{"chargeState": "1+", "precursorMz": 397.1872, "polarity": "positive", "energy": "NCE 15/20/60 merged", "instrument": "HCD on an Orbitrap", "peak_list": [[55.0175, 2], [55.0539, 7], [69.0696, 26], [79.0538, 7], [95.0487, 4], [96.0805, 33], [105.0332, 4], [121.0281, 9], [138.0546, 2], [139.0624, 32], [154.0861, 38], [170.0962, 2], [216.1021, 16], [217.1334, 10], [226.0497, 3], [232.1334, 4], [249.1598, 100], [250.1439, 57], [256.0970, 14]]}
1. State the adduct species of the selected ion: [M+H]+
2. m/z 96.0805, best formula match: C6H10N+
3. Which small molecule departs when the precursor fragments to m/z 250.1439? C7H5N3O
4. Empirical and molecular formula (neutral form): C21H24N4O4
5. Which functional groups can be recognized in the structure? amide; methoxy; benzene ring
6. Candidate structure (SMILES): COc1ccc(OC)c(NC(=O)CCCCCn2nnc3ccccc3c2=O)c1
